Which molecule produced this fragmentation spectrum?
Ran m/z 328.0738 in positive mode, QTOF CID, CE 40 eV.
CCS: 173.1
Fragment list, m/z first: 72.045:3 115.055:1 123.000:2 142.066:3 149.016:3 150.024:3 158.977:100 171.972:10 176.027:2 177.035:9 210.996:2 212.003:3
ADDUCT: [M+H]+
FORMULA: C13H15Cl2N5O
SMILES: CN(C)C(=O)NCc1cn(Cc2c(Cl)cccc2Cl)nn1
NAME: 1-({1-[(2,6-dichlorophenyl)methyl]-1H-1,2,3-triazol-4-yl}methyl)-3,3-dimethylurea
